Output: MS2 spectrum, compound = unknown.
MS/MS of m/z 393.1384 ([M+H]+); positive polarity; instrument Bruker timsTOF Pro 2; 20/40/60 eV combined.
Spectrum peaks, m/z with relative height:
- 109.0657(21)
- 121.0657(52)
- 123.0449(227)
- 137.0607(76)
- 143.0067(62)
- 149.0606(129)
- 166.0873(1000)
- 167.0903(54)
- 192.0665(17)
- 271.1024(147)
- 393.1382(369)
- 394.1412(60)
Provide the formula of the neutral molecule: C20H22ClFN2O3. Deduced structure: CC(C)(CNC(=O)N1CCOc2cc(O)ccc2C1)c1cccc(Cl)c1F. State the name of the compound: N-[2-(3-chloro-2-fluorophenyl)-2-methylpropyl]-8-hydroxy-2,3,4,5-tetrahydro-1,4-benzoxazepine-4-carboxamide.
